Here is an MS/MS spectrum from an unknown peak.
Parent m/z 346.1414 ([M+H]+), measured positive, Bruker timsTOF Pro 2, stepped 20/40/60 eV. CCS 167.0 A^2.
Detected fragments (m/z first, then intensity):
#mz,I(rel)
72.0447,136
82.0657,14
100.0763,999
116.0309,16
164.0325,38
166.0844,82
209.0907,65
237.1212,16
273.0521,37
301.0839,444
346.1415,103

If [M+H]+ is correct, the neutral compound is 346.1414 - 1.0073 = 345.1341 Da.
Elemental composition C12H22F3N3O3S (+2.1 ppm, RDBE 2), picked from 64 formulas within 10 ppm.
Product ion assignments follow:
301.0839 C10H16F3N2O3S+, loss of dimethylamine or ethylamine (C2H7N)
273.0521 C8H12F3N2O3S+, loss of diethylamine (C4H11N)
209.0907 C8H12F3N2O+, loss of C4H11NO2S
164.0325 C6H5F3NO+, loss of C6H18N2O2S
100.0763 C5H10NO+, loss of C7H13F3N2O2S
72.0447 C3H6NO+, loss of C9H17F3N2O2S
Each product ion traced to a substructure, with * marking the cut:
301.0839 *S(=O)(=O)C1CN(C(=O)N(CC)CC)CC1C(F)(F)F
273.0521 *C(=O)N1CC(C(F)(F)F)C(S(=O)(=O)N(C)C)C1
164.0325 *C(=O)N1CC(*)C(C(F)(F)F)C1
100.0763 *C(=O)N(CC)CC
With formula C12H22F3N3O3S, the structure that explains the spectrum is CCN(CC)C(=O)N1CC(C(F)(F)F)C(S(=O)(=O)N(C)C)C1.
